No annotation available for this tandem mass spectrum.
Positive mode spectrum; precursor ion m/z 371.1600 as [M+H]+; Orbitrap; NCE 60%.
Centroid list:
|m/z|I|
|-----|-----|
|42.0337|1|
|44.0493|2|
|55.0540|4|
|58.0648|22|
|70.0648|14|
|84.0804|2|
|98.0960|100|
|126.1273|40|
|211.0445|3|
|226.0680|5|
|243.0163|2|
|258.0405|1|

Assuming [M+H]+, what neutral mass results? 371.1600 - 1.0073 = 370.1527 Da.
Got 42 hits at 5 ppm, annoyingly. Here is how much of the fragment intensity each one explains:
C11H24F2N8S2 -1.7 ppm, 98%
C13H22N8O3S -2.3 ppm, 99%
C21H26N2S2 -2.7 ppm, 100%
C15H22F4N2O4 +3.1 ppm, 98%
C13H19FN8O4 +3.8 ppm, 98%
Fragments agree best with C21H26N2S2, which has 10 rings plus double bonds and a -2.7 ppm error.
Sub-formulas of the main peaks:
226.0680 C14H12NS+, loss of C7H15NS
126.1273 C8H16N+, loss of C13H11NS2
98.0960 C6H12N+, loss of C15H15NS2
70.0648 C4H8N+, loss of C17H19NS2
58.0648 C3H8N+, loss of C18H19NS2
55.0540 C4H7+, loss of C17H20N2S2
Substructures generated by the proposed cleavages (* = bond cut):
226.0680 *CCN1c2ccccc2Sc2ccc(*)cc21
126.1273 *CCC1CCCCN1C
98.0960 *C1CCCCN1C
70.0648 *CCCN(*)C
Best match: CSc1ccc2c(c1)N(CCC1CCCCN1C)c1ccccc1S2 [C21H26N2S2]
